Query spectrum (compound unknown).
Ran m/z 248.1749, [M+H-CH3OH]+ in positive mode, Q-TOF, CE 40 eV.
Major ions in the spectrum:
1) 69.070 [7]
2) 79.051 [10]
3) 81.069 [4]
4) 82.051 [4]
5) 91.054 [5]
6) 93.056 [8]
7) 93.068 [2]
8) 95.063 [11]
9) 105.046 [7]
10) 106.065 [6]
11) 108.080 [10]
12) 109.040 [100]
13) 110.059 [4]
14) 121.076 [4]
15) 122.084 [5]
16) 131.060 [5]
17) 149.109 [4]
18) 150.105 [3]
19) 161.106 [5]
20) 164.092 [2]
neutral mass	279.1947
precursor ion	C14H22N3O+
fragments	109.040 C5H5N2O+, 91.054 C7H7+, 69.070 C5H9+
formula	C15H25N3O2
groups	amide; methoxy; pyrazole
smiles	CCC1(CC)C(OC)CC1N(C)C(=O)c1ccnn1C
